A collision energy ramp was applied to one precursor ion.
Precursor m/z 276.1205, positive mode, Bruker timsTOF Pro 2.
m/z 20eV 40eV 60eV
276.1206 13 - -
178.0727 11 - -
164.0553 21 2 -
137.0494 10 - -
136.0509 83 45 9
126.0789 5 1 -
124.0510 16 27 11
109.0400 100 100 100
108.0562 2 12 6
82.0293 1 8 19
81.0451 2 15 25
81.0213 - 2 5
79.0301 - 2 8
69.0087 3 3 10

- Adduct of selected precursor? [M+H]+
- What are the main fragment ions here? 164.0553 C6H6N5O+, 109.0400 C5H5N2O+, 82.0293 C4H4NO+, 81.0451 C4H5N2+, 69.0087 C2HN2O+
- What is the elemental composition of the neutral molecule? C11H13N7O2
- Structure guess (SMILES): n1(C)ncc2c(=O)n(Cc3nc(C(C)C)no3)nnc21
